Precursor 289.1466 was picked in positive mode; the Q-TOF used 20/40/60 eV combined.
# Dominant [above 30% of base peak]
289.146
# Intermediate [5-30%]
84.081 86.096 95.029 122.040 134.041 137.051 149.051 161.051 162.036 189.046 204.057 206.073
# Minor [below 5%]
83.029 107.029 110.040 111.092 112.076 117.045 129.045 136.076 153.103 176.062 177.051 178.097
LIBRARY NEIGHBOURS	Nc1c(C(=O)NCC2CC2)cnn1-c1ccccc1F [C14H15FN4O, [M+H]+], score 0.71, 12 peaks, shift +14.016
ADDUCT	[M+H]+
FORMULA	C15H17FN4O
FRAGMENTS	204.057 C10H7FN3O+; 189.046 C10H6FN2O+; 84.081 C5H10N+
SMILES	CC1CCN(C(=O)c2cnn(-c3ccccc3F)c2N)C1
